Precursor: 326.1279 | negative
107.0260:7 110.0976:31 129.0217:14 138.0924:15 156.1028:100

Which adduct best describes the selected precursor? [M-H]-. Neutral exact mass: 327.1350. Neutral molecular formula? C15H22ClN3O3. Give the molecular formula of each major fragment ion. 156.1028 C8H14NO2-, 138.0924 C8H12NO-, 110.0976 C7H12N-. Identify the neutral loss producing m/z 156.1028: C7H7ClN2O. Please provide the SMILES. C(=O)(O)CCC1CCCCN1C(=O)Cn1nc(C)c(Cl)c1C. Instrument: Bruker timsTOF Pro 2. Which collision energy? 60 eV. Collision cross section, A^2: 254.1.
